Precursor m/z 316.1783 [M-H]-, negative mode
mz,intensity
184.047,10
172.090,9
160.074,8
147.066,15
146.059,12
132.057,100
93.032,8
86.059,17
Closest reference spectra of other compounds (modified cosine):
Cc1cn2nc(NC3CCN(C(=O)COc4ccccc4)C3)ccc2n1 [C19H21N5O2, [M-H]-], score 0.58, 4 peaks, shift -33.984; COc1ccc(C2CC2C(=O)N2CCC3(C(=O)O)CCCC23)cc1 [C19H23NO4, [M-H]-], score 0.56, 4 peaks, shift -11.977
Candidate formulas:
C16H23N5O2 (+1.3 ppm), C13H24FN5O3 (-2.3 ppm), C13H27N5O2S (-9.4 ppm); 15 CHNOPSFCl formulas within 10 ppm
Q: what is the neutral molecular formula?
C16H23N5O2
The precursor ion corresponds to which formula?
C16H22N5O2-
What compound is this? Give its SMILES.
C1COCCN1C(=O)C(Nc1ccnc2c1cnn2C)C(C)C
Proper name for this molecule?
3-methyl-2-({1-methyl-1H-pyrazolo[3,4-b]pyridin-4-yl}amino)-1-(morpholin-4-yl)butan-1-one
Which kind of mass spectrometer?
Bruker timsTOF Pro 2
Which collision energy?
60 eV
Collision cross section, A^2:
175.0
